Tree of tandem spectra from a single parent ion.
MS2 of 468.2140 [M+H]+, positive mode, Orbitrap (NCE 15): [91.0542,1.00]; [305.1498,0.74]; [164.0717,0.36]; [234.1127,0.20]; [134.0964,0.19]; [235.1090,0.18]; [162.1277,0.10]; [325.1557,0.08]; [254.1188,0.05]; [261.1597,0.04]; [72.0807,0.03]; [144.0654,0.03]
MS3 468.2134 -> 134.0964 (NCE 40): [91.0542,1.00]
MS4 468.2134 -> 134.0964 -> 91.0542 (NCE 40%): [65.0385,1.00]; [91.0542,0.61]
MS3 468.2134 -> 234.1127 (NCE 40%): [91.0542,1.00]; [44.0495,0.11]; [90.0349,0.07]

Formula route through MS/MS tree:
C22H31FN3O7+ -(C9H15FN2O4)-> C13H16NO3+
Top-ranked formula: C22H30FN3O7
Predicted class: Hybrid peptides
Proposed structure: O=C(NC(CC(=O)OC)C(=O)CF)C(C)NC(=O)C(NC(=O)OCc1ccccc1)C(C)C
